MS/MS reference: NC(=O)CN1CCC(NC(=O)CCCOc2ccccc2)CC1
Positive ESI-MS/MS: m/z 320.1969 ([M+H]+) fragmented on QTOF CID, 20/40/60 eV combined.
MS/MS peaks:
70.066 : 106 C4H8N+; 84.081 : 95 C5H10N+; 96.081 : 270 C6H10N+; 141.103 : 228 C7H13N2O+; 158.129 : 132 C7H16N3O+; 275.176 : 166 C16H23N2O2+; 320.198 : 999 C17H26N3O3+
CCS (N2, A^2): 174.3
